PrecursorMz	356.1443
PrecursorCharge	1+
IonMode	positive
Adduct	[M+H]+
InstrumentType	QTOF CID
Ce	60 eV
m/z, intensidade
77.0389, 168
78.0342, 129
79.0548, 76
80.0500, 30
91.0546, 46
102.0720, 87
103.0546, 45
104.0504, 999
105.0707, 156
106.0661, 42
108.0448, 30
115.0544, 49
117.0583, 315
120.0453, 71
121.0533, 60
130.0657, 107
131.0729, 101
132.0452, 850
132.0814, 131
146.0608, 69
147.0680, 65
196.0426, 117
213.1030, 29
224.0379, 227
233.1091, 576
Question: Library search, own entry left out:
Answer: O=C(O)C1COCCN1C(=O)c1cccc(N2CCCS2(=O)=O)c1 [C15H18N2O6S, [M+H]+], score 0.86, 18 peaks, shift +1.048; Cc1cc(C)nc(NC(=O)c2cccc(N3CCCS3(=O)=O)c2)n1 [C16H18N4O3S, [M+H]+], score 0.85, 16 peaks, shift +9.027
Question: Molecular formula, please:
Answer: C16H22FN3O3S
Question: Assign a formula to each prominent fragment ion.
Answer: 233.1091 C13H14FN2O+; 117.0583 C5H8FNO+; 104.0504 C4H7FNO+
Question: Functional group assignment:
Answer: amide; secondary amine; aniline nitrogen; sulfonamide; benzene ring; pyrrolidine
Question: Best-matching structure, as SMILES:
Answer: CNCC1CC(F)CN1C(=O)c1cccc(N2CCCS2(=O)=O)c1
